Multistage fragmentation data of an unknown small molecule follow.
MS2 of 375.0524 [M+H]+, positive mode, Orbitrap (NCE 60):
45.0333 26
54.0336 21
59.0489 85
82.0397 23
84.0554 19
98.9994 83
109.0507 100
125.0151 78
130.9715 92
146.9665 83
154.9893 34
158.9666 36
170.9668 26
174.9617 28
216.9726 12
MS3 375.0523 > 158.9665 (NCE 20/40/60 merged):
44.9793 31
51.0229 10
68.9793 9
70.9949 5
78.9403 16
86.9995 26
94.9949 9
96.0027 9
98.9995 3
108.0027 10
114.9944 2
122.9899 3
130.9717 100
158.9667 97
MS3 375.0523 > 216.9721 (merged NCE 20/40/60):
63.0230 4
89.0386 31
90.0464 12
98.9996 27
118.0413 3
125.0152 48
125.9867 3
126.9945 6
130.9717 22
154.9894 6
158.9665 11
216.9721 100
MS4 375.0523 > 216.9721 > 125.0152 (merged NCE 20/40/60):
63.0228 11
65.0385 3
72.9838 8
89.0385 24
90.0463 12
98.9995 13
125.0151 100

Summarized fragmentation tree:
C13H16ClN4O5S+ -(C7H12N4O4)-> C6H4ClOS+
C13H16ClN4O5S+ -(C5H10N4O2)-> C8H6ClO3S+ -(CO3S)-> C7H6Cl+
Q: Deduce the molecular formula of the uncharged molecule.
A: C13H15ClN4O5S
Q: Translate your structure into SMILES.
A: COCCOc1ccc(Cl)cc1S(=O)(=O)NC(=O)c1cnnn1C
